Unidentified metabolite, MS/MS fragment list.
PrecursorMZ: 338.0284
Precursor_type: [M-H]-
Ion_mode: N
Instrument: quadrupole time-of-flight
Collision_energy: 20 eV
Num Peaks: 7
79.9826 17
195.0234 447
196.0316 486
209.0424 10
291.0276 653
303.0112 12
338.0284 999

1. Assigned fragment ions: 291.0276 C13H11N2O2S2-; 196.0316 C8H8N2O2S-; 195.0234 C8H7N2O2S-
2. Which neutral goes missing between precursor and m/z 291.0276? HNO2
3. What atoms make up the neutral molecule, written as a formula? C13H13N3O4S2
4. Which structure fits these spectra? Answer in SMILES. c1cc2c(cc1S(N)(=O)=O)CCN2Cc1csc([N+](=O)[O-])c1
5. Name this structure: 1-[(5-nitrothiophen-3-yl)methyl]-2,3-dihydro-1H-indole-5-sulfonamide
